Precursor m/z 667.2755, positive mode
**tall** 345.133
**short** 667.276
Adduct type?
[2M+Na]+
Write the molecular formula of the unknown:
C18H18N4O2
Assign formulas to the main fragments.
345.133 C18H18N4NaO2+
Instrument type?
Bruker timsTOF Pro 2
CE:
stepped 20/40/60 eV
CCS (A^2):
244.8
